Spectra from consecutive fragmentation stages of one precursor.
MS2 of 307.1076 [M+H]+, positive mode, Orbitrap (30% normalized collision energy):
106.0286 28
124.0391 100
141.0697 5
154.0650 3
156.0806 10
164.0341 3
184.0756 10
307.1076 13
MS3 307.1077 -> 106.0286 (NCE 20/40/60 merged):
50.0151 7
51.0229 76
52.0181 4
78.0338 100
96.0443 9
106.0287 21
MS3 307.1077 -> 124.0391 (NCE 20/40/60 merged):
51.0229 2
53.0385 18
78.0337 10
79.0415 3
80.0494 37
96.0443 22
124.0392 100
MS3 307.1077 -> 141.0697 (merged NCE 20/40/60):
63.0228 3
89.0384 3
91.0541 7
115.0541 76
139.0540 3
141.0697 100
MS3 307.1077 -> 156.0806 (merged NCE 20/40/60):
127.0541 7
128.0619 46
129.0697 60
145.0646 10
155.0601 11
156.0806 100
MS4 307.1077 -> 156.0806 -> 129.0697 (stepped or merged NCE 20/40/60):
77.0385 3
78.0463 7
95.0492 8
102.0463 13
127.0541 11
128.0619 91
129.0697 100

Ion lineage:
C18H15N2O3+ -(C12H11NO2)-> C6H4NO+
C18H15N2O3+ -(C12H9NO)-> C6H6NO2+
C18H15N2O3+ -(C7H5NO3)-> C11H10N+ -(CHN)-> C10H9+
Which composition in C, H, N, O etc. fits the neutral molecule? C18H14N2O3. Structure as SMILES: O=C(COC(=O)c1cccnc1)Nc1ccc2ccccc2c1.
